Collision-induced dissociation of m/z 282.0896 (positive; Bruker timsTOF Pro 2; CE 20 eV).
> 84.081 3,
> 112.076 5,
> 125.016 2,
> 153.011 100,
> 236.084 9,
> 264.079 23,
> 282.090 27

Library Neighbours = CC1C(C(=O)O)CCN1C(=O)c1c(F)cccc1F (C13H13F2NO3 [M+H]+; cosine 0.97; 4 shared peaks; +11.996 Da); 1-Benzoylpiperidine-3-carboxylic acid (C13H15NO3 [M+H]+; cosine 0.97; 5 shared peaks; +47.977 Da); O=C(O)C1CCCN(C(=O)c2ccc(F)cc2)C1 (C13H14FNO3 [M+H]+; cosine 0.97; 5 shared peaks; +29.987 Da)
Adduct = [M+H]+
Neutral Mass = 281.0819
Formula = C14H16ClNO3
Fragments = 264.079 C14H15ClNO2+, 236.084 C13H15ClNO+, 153.011 C8H6ClO+
Neutral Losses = H2O (water) to 264.079, CH2O2 (formic acid (or H2O + CO)) to 236.084
Smiles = Cc1ccc(C(=O)N2CCCC(C(=O)O)C2)cc1Cl
